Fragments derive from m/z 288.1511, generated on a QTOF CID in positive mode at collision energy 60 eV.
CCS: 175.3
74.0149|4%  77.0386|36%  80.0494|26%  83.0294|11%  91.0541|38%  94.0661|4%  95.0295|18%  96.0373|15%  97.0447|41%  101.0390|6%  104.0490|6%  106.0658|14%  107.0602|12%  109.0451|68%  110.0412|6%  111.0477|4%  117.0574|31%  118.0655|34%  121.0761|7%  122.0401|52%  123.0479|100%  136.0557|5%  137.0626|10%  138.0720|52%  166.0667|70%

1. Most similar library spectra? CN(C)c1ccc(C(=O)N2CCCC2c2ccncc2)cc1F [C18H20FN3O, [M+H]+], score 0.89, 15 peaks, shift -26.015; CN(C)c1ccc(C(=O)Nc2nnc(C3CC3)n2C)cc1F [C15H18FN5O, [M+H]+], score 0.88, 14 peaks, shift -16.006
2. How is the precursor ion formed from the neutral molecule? [M+H]+
3. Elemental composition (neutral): C16H18FN3O
4. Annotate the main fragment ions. 166.0667 C9H9FNO+; 138.0720 C8H9FN+; 123.0479 C7H6FN+; 122.0401 C7H5FN+; 109.0451 C7H6F+; 97.0447 C6H6F+; 91.0541 C7H7+; 77.0386 C6H5+
5. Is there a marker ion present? 109.0451 = fluorobenzyl, 77.0386 = phenyl
6. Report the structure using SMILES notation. N(C(=O)c1ccc(N(C)C)c(F)c1)C(C)c1ccncc1
